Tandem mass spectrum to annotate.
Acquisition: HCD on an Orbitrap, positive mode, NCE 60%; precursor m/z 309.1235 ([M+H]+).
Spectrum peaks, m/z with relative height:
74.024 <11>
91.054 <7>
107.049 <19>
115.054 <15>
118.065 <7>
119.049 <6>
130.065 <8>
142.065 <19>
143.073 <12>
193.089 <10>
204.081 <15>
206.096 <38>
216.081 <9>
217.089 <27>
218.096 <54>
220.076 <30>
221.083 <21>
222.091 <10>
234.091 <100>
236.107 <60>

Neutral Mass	308.1161
Formula	C18H16N2O3
Rdbe	12
Class	Alkaloids and derivatives / Harmala alkaloids
Smiles	O=C(O)C1Cc2c([nH]c3ccccc23)C(c2ccc(O)cc2)N1
